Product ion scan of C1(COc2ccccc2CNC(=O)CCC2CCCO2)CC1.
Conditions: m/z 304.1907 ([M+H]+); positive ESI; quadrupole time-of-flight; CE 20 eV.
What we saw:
|M/Z|I|ion|
|:-:|:-:|:-:|
|85.029|4|C4H5O2+|
|91.055|6|C7H7+|
|107.050|28|C7H7O+|
|119.050|34|C8H7O+|
|124.077|8|C7H10NO+|
|126.092|19|C7H12NO+|
|127.076|100|C7H11O2+|
|133.066|25|C9H9O+|
|144.103|35|C7H14NO2+|
|156.102|3|C8H14NO2+|
|161.097|99|C11H13O+|
|178.123|3|C11H16NO+|
|198.149|30||
|232.134|7|C14H18NO2+|
|250.144|93|C14H20NO3+|
|304.191|70|C18H26NO3+|
Ion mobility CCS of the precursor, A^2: 176.8
